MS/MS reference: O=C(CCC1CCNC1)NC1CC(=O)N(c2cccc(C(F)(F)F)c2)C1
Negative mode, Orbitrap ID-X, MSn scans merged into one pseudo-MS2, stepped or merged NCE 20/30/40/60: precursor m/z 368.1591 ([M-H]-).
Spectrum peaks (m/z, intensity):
41.998	26	CNO-
52.019	6	C3H2N-
68.996	2	CF3-
141.103	31	C7H13N2O-
145.027	31	C7H4F3-
158.041	4
171.043	5	C9H6F3-
178.047	3	C10H6F2N-
196.038	7	C10H5F3N-
226.048	100	C11H7F3NO-
368.159	15	C18H21F3N3O2-
